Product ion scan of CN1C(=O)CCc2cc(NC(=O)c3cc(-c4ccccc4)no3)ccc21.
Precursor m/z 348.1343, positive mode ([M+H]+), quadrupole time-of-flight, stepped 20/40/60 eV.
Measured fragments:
348.135 100 C20H18N3O3+
203.083 69 C11H11N2O2+
161.072 50 C9H9N2O+
146.061 40 C9H8NO+
160.065 11 C9H8N2O+
116.050 10 C8H6N+
144.045 7 C9H6NO+
103.055 4 C8H7+
145.077 4 C9H9N2+
159.057 4 C9H7N2O+
175.087 4 C10H11N2O+
185.072 4 C11H9N2O+
133.053 4 C8H7NO+
105.034 3
104.051 3 C7H6N+
91.055 3 C7H7+
